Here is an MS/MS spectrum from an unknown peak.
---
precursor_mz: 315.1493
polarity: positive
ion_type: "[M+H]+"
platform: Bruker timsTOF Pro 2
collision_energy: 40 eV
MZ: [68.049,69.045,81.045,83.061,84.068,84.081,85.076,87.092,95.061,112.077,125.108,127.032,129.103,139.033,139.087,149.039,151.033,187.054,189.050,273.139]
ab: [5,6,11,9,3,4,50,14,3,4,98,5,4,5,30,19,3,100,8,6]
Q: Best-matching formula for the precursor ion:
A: C13H23N4O3S+
Q: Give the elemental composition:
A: C13H22N4O3S
Q: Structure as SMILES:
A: CC(=O)N1CCN(S(=O)(=O)c2cn[nH]c2C(C)(C)C)CC1
